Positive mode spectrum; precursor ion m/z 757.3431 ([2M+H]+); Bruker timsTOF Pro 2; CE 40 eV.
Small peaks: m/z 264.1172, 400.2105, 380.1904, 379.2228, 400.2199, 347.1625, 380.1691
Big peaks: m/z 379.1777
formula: C21H22N4O3
precursor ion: C42H45N8O6+
